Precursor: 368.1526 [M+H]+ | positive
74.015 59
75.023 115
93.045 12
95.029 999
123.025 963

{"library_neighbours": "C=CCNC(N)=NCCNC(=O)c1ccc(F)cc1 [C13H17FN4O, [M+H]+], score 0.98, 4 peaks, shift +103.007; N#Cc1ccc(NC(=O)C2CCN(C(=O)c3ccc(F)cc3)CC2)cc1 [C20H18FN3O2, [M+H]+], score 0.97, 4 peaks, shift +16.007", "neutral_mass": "367.1445", "candidate_formulas": "C14H21F4N5S (-0.2 ppm), C20H22N3O2P (+1.0 ppm), C19H18FN5O2 (+2.4 ppm), C9H25ClF2N7O2P (-2.9 ppm), C24H18FN3 (-8.6 ppm); 77 CHNOPSFCl formulas within 10 ppm", "formula": "C19H18FN5O2", "smiles": "Cc1ccnc(-c2noc(C3CCCN(C(=O)c4ccc(F)cc4)C3)n2)n1", "instrument": "Bruker timsTOF Pro 2", "collision_energy": "60 eV", "ccs": "181.9"}
